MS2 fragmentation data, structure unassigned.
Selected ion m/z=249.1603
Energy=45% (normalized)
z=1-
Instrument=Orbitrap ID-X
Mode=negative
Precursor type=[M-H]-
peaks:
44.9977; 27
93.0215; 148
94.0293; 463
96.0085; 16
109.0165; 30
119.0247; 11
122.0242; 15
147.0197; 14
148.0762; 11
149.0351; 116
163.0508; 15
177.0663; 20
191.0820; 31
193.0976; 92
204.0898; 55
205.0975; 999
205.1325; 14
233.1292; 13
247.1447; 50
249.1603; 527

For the [M-H]- case the neutral comes to 249.1603 + 1.0073 = 250.1676 Da.
Mass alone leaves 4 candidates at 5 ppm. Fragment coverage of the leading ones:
C9H23ClN6 +1.2 ppm, 0%
C14H22N2O2 -2.2 ppm, 99%
C7H19FN8O +4.0 ppm, 8%
C7H22N8S -4.9 ppm, 3%
Best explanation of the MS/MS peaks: C14H22N2O2 (-2.2 ppm, RDBE 5).
Identify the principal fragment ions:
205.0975 C11H13N2O2-, loss of C3H8
193.0976 C10H13N2O2-, loss of butene (C4H8)
149.0351 C7H5N2O2-, loss of C7H16
94.0293 C5H4NO-, loss of C9H17NO
93.0215 C5H3NO-, loss of C9H18NO
Fragment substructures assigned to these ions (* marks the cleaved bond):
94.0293 *c1cncc(O)c1
93.0215 *c1cncc(O)c1
Record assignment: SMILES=c1(C(=O)N(CC(C)C)CC(C)C)cncc(O)c1; formula=C14H22N2O2
